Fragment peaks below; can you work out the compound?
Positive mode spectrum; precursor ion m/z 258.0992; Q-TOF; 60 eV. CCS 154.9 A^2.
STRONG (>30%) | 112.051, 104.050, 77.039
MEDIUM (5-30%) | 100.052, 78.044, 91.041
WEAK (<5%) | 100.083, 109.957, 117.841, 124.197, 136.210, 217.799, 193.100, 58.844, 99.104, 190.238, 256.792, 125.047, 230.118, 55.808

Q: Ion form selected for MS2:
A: [M+H]+
Q: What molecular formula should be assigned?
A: C12H11N5O2
Q: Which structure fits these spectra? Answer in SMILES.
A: Cn1cnn(Cc2nc(-c3ccccc3)no2)c1=O
